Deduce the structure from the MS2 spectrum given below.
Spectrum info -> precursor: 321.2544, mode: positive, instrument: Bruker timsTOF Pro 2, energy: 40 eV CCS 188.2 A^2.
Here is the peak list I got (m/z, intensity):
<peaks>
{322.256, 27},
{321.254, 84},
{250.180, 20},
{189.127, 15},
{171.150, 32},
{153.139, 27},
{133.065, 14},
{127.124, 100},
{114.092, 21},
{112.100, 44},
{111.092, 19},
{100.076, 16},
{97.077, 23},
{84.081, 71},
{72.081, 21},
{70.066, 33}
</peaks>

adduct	[M+H]+
formula	C19H32N2O2
name	1-(4-tert-butylphenoxy)-3-(4-ethylpiperazin-1-yl)propan-2-ol
smiles	CCN1CCN(CC(O)COc2ccc(C(C)(C)C)cc2)CC1
